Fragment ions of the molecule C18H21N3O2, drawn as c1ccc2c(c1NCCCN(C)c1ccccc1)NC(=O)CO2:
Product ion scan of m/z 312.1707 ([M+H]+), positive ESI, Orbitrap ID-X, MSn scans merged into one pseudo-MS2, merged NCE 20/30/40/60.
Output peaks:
Mz 77.0385 intensity 22 ann C6H5+, Mz 95.0491 intensity 17, Mz 120.0807 intensity 100 ann C8H10N+, Mz 134.0474 intensity 44 ann C7H6N2O+, Mz 148.1120 intensity 34 ann C10H14N+,
Mz 149.0709 intensity 25 ann C8H9N2O+, Mz 177.0660 intensity 62 ann C9H9N2O2+, Mz 205.0973 intensity 31 ann C11H13N2O2+
